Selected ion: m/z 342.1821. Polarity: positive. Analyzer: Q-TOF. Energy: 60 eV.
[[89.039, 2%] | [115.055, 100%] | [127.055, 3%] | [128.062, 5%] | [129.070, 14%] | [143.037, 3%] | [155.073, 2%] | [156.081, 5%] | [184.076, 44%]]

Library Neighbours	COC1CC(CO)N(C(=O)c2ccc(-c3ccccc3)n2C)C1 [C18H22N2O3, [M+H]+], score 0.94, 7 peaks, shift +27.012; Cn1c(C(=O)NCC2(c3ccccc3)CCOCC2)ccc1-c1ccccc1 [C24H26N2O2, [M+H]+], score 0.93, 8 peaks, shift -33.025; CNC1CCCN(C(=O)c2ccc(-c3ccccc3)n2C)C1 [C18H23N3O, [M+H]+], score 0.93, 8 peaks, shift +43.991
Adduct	[M+H]+
Neutral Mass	341.1739
Candidate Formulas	C19H23N3O3 (+2.6 ppm), C11H28ClN7OS (-4.8 ppm), C13H28ClN3O5 (+9.0 ppm); 41 CHNOPSFCl formulas within 10 ppm
Formula	C19H23N3O3
Fragments	184.076 C12H10NO+; 156.081 C11H10N+
Smiles	Cn1c(C(=O)NCC2(C(N)=O)CCOCC2)ccc1-c1ccccc1
Name	N-[(4-carbamoyloxan-4-yl)methyl]-1-methyl-5-phenyl-1H-pyrrole-2-carboxamide
